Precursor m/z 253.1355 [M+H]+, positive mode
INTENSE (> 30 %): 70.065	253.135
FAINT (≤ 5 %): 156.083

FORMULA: C13H17FN2O2
SMILES: O=C(NCCOc1cccc(F)c1)C1CCCN1
INSTRUMENT: Bruker timsTOF Pro 2
COLLISION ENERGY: 20 eV
CCS: 157.8
